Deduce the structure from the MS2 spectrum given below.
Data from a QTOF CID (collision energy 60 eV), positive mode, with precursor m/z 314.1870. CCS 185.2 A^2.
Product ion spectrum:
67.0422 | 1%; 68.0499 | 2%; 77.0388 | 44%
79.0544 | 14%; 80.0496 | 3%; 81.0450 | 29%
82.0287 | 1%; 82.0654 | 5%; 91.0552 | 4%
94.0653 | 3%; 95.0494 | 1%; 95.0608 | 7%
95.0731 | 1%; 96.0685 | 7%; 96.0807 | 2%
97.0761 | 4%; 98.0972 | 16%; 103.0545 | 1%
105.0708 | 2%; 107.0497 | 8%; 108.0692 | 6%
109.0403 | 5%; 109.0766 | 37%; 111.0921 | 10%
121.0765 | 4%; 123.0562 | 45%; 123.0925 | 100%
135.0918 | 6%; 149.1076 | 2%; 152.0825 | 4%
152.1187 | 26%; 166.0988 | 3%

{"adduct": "[M+H]+", "precursor_ion": "C18H24N3O2+", "fragments": "152.1187 C8H14N3+; 123.0562 C6H7N2O+; 98.0972 C6H12N+; 81.0450 C4H5N2+; 77.0388 C6H5+", "formula": "C18H23N3O2", "rdbe": "9", "groups": "amide; benzene ring; piperidine; pyrazole", "smiles": "n1c(C)cc(C(=O)N2CCC(COc3ccccc3)CC2)n1C"}
